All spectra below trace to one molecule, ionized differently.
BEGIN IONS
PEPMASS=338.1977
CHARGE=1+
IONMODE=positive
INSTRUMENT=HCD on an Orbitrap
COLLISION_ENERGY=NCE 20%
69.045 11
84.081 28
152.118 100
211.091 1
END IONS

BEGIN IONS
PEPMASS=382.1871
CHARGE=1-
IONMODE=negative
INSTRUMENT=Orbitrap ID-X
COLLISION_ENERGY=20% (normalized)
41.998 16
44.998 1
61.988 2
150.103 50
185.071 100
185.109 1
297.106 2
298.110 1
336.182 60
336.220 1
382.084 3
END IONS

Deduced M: 337.1904 from 338.1977 as [M+H]+; 337.1889 from 382.1871 as [M+HCOO]-.
Question: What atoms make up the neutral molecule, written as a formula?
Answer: C19H23N5O
Question: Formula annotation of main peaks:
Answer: from the [M+HCOO]- precursor, 336.182 C19H22N5O-; 185.071 C11H9N2O-; 150.103 C8H12N3-; 41.998 CNO-
Question: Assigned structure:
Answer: O=C(NCCc1c[nH]c2ccccc12)N1CCCCC1c1ncc[nH]1
